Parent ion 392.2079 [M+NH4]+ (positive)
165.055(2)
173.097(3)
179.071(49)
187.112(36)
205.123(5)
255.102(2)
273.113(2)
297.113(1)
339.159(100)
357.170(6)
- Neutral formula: C21H26O6
- Assign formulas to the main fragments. 339.159 C21H23O4+, 187.112 C13H15O+, 179.071 C10H11O3+
- Is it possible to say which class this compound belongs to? Phenylpropanoids and polyketides / Stilbenes
- Substructures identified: alcohol; methoxy; benzene ring
- SMILES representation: COc1cc(CCc2ccc(OCC(O)C(C)(C)O)cc2)cc2c1OCO2
- MS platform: Orbitrap ID-X
- Which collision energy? NCE 20%
